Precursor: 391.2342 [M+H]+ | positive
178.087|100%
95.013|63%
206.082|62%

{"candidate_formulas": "C20H30N4O4 (+0.6 ppm), C13H27F5N8 (-2.5 ppm), C14H31N8O3P (+3.2 ppm), C20H35FO4S (+7.5 ppm); 46 CHNOPSFCl formulas within 10 ppm", "formula": "C20H30N4O4", "fragments": "206.082 C11H12NO3+; 178.087 C10H12NO2+; 95.013 C5H3O2+", "smiles": "CC(C)NC(=O)CN1CCN(C(=O)C2CCCCN2C(=O)c2ccco2)CC1", "instrument": "Bruker timsTOF Pro 2", "collision_energy": "stepped 20/40/60 eV", "ccs": "282.4"}
